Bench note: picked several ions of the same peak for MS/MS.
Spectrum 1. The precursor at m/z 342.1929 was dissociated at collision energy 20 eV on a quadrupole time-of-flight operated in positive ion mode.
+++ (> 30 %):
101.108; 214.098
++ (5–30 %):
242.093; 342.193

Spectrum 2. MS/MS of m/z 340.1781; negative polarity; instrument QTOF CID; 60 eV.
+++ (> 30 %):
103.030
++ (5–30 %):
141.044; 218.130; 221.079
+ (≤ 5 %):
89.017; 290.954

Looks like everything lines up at 341.1856 from 342.1929 as [M+H]+, 341.1854 from 340.1781 as [M-H]- neutral.
Elemental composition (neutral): C18H23N5O2. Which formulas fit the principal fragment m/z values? from the [M-H]- precursor, 218.130 C12H16N3O-, 103.030 C6H3N2-. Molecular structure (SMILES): CN1CCN(C(=O)C2(NC(=O)c3ccc(C#N)cn3)CCCC2)CC1.
